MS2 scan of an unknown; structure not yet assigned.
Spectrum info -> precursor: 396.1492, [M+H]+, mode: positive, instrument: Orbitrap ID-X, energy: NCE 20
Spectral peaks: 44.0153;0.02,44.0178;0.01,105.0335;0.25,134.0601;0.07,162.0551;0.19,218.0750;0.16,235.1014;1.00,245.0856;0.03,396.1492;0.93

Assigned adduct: [M+H]+. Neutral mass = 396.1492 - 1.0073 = 395.1419 Da.
Of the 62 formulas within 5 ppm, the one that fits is C20H21N5O2S (+0.8 ppm, RDBE 13).
The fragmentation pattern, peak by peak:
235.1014 C11H15N4S+, loss of C9H7NO2
218.0750 C11H12N3S+, loss of C9H10N2O2
162.0551 C9H8NO2+, loss of C11H14N4S
134.0601 C8H8NO+, loss of C12H14N4OS
105.0335 C7H5O+, loss of C13H17N5OS; benzoyl
Proposed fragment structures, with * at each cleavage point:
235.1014 *NC1CCN(c2nc3cccnc3s2)CC1
218.0750 *C1CCN(c2nc3cccnc3s2)CC1
162.0551 *C(=O)CNC(=O)c1ccccc1
134.0601 *CNC(=O)c1ccccc1
What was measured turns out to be O=C(CNC(=O)c1ccccc1)NC1CCN(c2nc3cccnc3s2)CC1, i.e. C20H21N5O2S.
